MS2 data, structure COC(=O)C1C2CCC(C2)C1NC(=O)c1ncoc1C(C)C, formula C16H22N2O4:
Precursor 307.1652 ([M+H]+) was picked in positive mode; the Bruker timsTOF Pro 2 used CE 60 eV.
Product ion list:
65.040 28 C5H5+
77.040 156 C6H5+
82.066 62 C5H8N+
87.046 43 C4H7O2+
91.055 186 C7H7+
93.035 999 C6H5O+
93.071 123 C7H9+
96.009 21 C4H2NO2+
110.061 48 C6H8NO+
121.066 373 C8H9O+
138.056 357 C7H8NO2+
